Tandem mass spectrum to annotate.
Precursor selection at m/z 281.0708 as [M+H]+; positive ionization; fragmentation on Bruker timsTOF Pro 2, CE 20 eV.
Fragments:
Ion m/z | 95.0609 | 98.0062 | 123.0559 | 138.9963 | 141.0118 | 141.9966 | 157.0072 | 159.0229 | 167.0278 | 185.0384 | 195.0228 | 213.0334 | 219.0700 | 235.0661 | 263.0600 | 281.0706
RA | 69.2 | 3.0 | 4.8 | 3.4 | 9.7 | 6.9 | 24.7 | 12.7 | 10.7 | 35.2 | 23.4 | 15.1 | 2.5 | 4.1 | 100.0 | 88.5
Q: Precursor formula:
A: C11H13N4O3S+
Q: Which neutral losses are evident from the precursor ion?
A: H2O (water) to 263.0600
Q: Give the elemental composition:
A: C11H12N4O3S
Q: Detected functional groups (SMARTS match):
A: carboxylic acid; amide; pyrazole; thiazole
Q: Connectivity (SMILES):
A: CC(C(=O)NCc1nc(C(=O)O)cs1)n1cccn1
